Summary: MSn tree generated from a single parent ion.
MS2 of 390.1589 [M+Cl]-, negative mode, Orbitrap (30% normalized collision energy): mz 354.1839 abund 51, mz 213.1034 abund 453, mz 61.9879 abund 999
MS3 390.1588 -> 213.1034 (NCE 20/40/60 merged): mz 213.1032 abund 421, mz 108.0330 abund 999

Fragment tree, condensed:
C20H25ClN3O3- -(C7H12ClNO2)-> C13H13N2O-
formula: C20H25N3O3
smiles: Cc1cccc(Oc2ccc(NC(=O)NC3(C)CCOCC3)cn2)c1C
